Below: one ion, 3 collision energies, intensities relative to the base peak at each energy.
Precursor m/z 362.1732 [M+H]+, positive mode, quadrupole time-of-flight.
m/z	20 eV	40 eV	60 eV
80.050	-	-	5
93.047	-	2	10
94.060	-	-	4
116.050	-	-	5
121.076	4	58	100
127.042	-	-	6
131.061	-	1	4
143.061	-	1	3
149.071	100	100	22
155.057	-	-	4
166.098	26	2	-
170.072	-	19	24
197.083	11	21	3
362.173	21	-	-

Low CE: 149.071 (C8H9N2O+) most intense. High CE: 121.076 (C7H9N2+) most intense.
Top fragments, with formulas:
197.083 C11H9N4+; 166.098 C8H12N3O+; 149.071 C8H9N2O+; 121.076 C7H9N2+
What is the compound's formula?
C19H19N7O
Tentative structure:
Cc1nccc(CCC(=O)Nc2n[nH]c3c2c(-c2ccccc2)nn3C)n1
